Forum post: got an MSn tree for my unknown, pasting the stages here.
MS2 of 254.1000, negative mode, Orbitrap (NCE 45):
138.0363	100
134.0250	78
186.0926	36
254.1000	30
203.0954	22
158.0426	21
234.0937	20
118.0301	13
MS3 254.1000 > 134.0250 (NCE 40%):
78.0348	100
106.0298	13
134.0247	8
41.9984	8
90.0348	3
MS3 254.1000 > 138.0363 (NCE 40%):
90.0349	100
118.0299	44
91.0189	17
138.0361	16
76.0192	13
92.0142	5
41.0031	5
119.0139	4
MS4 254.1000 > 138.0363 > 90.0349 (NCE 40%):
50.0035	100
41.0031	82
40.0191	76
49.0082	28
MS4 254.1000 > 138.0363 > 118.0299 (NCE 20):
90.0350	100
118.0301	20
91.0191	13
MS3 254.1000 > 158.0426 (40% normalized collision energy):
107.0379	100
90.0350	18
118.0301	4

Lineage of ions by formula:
C13H14F2NO2- -(C6H10F2)-> C7H4NO2-
C13H14F2NO2- -(C6H9FO)-> C7H5FNO- -(CHFO)-> C6H4N-
C13H14F2NO2- -(C6H9FO)-> C7H5FNO- -(FH)-> C7H4NO-
C13H14F2NO2- -(C6H8O)-> C7H6F2NO-
Q: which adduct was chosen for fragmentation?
[M-H]-
Formula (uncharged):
C13H15F2NO2
Translate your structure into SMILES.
O=C(Nc1ccc(OC(F)F)cc1)C1CCCC1
